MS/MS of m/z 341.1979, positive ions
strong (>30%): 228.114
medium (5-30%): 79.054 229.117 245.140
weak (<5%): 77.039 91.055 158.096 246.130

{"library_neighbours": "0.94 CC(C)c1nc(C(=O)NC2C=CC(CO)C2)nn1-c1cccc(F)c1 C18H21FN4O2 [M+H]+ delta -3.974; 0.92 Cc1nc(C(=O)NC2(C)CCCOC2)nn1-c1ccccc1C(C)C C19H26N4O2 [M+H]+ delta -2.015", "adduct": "[M+H]+", "candidate_formulas": "C12H24N10S (0.0 ppm), C19H24N4O2 (+2.1 ppm), C15H29FO7 (+2.6 ppm); 39 CHNOPSFCl formulas within 10 ppm", "formula": "C19H24N4O2", "smiles": "Cc1nc(C(=O)NC2C=CC(CO)C2)nn1-c1ccccc1C(C)C", "instrument": "Bruker timsTOF Pro 2", "collision_energy": "40 eV", "ccs": "185.9"}
